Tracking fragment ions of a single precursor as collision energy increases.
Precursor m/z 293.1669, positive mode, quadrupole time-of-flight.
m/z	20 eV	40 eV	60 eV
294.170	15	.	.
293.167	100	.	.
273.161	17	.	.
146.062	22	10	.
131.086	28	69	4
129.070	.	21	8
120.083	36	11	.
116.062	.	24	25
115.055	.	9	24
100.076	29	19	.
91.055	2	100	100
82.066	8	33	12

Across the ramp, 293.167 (C16H22FN2O2+) is the base peak at the low end and 91.055 (C4H8FO+) at the high end.
{"adduct": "[M+H]+", "fragments": "273.161 C16H21N2O2+; 146.062 C6H9FNO2+; 131.086 C10H11+; 129.070 C10H9+; 120.083 C5H11FNO+; 116.062 C9H8+; 115.055 C9H7+; 100.076 C5H10NO+", "formula": "C16H21FN2O2", "smiles": "O=C(NC1CC(c2ccccc2)C1)N1CCC(F)(CO)C1", "name": "3-fluoro-3-(hydroxymethyl)-N-[(1r,3r)-3-phenylcyclobutyl]pyrrolidine-1-carboxamide"}
